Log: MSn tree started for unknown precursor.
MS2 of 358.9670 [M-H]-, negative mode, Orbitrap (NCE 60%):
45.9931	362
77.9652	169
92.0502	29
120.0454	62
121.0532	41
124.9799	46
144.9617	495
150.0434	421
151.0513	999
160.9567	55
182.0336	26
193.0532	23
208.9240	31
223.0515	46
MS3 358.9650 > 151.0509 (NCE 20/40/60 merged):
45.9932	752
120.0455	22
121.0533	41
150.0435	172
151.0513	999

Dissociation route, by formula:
C13H9Cl2N2O4S- -(C6H2Cl2O2S)-> C7H7N2O2-
{"formula": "C13H10Cl2N2O4S", "smiles": "c1c([N+](=O)[O-])ccc(NS(=O)(=O)c2cc(Cl)ccc2Cl)c1C"}
